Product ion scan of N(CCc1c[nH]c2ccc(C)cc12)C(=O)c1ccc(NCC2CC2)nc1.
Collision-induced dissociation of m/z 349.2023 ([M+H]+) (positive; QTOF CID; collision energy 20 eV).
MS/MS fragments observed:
121.0400 15 C6H5N2O+
158.0968 5 C11H12N+
175.0870 93 C10H11N2O+
212.1427 3
295.1549 5 C17H19N4O+
349.2030 100 C21H25N4O+
CCS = 186.8
